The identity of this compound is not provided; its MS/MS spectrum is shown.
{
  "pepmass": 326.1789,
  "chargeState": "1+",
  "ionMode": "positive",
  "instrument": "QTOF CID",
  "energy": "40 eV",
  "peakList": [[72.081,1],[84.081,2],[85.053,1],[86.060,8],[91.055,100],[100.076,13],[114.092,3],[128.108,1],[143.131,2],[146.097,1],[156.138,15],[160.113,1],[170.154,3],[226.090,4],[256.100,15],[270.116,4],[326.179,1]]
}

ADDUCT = [M+H]+
NEUTRAL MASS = 325.1712
PRECURSOR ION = C17H28NO3S+
FRAGMENTS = 270.116 C13H20NO3S+; 256.100 C12H18NO3S+; 226.090 C11H16NO2S+; 156.138 C9H18NO+; 114.092 C6H12NO+; 100.076 C5H10NO+; 91.055 C7H7+; 86.060 C4H8NO+
DIAGNOSTIC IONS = 100.076 = methylene-morpholinium, 91.055 = benzyl/tropylium
FORMULA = C17H27NO3S
RDBE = 5
GROUPS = tertiary amine; benzene ring; morpholine
SMILES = CC(C)(C)C1CN(CCS(=O)(=O)Cc2ccccc2)CCO1
